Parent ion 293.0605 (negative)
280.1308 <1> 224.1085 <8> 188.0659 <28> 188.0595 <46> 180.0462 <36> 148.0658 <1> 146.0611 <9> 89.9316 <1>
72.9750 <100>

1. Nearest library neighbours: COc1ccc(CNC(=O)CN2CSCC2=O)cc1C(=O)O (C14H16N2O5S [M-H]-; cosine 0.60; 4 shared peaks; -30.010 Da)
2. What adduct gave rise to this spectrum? [M-H]-
3. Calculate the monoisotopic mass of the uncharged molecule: 294.0674
4. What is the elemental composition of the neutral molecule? C13H14N2O4S
5. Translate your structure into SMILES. O=C(CN1CSCC1=O)NCc1cccc(C(=O)O)c1
6. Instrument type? Bruker timsTOF Pro 2
7. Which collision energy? 40 eV
8. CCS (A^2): 187.5
